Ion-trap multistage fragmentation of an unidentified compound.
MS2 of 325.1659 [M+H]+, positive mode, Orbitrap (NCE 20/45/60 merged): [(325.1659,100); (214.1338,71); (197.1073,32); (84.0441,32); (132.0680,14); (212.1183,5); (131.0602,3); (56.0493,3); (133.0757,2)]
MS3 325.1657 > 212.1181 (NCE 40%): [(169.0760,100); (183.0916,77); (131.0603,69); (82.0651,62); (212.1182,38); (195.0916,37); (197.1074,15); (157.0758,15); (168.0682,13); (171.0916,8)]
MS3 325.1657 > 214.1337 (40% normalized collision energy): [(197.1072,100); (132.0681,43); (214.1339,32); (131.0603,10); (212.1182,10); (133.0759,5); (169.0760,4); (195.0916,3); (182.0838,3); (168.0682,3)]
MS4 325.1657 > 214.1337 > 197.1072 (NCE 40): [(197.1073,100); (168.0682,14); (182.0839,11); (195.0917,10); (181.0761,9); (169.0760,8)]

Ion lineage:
C18H21N4O2+ -(C5H7NO2)-> C13H14N3+
C18H21N4O2+ -(C5H5NO2)-> C13H16N3+ -(H3N)-> C13H13N2+
- From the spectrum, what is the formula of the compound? C18H20N4O2
- Proposed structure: O=C1CCC(C(=O)N2CCC(c3ccc4cccnc4n3)CC2)N1
